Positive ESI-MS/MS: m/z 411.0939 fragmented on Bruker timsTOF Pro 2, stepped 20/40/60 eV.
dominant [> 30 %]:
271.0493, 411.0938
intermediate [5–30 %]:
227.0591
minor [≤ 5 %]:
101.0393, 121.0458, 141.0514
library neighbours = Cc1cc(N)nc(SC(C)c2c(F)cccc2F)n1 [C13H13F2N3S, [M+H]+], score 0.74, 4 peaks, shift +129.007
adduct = [M+Na]+
formula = C20H15F3N2O3
precursor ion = C20H15F3N2NaO3+
fragments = 271.0493 C12H9FN2NaO3+, 227.0591 C11H9FN2NaO+, 141.0514 C8H7F2+
name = 1-(2,6-difluorophenyl)ethyl 1-(2-fluorophenyl)-6-methyl-4-oxo-1,4-dihydropyridazine-3-carboxylate
smiles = Cc1cc(=O)c(C(=O)OC(C)c2c(F)cccc2F)nn1-c1ccccc1F
